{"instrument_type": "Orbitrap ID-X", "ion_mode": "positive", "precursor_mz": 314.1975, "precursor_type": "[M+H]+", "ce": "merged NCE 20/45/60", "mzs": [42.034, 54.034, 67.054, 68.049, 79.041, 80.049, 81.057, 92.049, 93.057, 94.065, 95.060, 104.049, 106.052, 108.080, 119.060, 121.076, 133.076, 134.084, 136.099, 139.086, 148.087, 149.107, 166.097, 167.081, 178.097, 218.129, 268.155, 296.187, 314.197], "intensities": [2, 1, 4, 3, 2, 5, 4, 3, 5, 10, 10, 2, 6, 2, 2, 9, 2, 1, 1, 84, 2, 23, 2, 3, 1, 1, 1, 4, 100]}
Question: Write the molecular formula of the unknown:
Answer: C17H23N5O
Question: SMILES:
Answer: CN(C)c1ccnc(C(=O)N2CCCCC2c2ccnn2C)c1
